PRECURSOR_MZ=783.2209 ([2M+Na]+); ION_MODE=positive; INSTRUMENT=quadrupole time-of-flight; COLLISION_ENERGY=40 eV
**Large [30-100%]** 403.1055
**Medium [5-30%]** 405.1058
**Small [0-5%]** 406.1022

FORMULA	C16H20N4O5S
PRECURSOR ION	C32H40N8NaO10S2+
